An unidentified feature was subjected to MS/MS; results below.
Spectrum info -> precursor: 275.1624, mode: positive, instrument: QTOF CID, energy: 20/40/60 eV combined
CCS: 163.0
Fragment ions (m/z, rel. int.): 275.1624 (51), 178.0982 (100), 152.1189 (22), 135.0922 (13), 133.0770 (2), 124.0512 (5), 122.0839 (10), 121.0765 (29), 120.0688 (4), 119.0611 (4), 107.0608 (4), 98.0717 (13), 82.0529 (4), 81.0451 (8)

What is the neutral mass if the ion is [M+H]+? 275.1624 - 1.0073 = 274.1551 Da.
Even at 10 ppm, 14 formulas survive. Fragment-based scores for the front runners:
C10H19FN6O2 -0.8 ppm, 51%
C11H23N4O2P -2.7 ppm, 48%
C13H18N6O +3.3 ppm, 96%
C12H23ClN4O -3.3 ppm, 21%
C10H22N6OS -9.0 ppm, 47%
Result: C13H18N6O explains the most MS/MS signal at +3.3 ppm, RDBE 8.
Subformula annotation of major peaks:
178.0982 C9H12N3O+, loss of C4H7N3
152.1189 C8H14N3+, loss of C5H5N3O
135.0922 C8H11N2+, loss of C5H8N4O
121.0765 C7H9N2+, loss of C6H10N4O
98.0717 C4H8N3+, loss of C9H11N3O
Likely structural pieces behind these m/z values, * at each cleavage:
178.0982 *C(=O)NCC1CCn2ccnc2C1
152.1189 *NCC1CCn2ccnc2C1
135.0922 *CC1CCn2ccnc2C1
121.0765 *C1CCn2ccnc2C1
It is 1-({5H,6H,7H,8H-imidazo[1,2-a]pyridin-7-yl}methyl)-3-(1-methyl-1H-pyrazol-3-yl)urea, C13H18N6O; SMILES string Cn1ccc(NC(=O)NCC2CCn3ccnc3C2)n1.
